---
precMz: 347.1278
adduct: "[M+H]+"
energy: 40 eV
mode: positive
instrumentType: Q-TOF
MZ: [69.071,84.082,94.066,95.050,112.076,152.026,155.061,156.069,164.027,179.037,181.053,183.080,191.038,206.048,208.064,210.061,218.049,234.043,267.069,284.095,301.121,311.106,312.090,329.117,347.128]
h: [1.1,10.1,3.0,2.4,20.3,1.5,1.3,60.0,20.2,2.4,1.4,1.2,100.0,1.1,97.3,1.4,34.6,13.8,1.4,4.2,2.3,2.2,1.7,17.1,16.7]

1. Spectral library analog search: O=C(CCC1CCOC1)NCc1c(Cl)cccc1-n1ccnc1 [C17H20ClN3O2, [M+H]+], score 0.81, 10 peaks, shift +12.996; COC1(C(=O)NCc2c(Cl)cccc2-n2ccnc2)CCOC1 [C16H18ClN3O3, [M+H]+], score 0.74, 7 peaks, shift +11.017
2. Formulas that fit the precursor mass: C17H19ClN4O2 (+2.5 ppm), C9H24Cl2N8S (-4.8 ppm), C13H25Cl2FN2O3 (-6.1 ppm), C10H24ClN4O5P (+9.4 ppm); 87 CHNOPSFCl formulas within 10 ppm
3. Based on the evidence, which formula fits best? C17H19ClN4O2
4. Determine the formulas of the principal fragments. 329.117 C17H18ClN4O+; 234.043 C11H9ClN3O+; 218.049 C11H9ClN3+; 208.064 C10H11ClN3+; 191.038 C10H8ClN2+; 164.027 C9H7ClN+; 156.069 C10H8N2+; 112.076 C6H10NO+
5. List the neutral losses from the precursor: H2O (water) to 329.117
6. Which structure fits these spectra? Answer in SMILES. C(=O)(NCc1c(Cl)cccc1-n1ccnc1)C1CCCCC(=O)N1
7. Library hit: N-{[2-chloro-6-(1H-imidazol-1-yl)phenyl]methyl}-7-oxoazepane-2-carboxamide
